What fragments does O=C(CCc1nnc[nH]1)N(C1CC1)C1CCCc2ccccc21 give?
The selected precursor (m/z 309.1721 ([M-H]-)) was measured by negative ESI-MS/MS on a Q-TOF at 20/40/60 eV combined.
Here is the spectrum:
weak, <5% | 95.0256
medium, 5-30% | 179.0940, 94.0418
strong, >30% | 309.1728, 122.0357
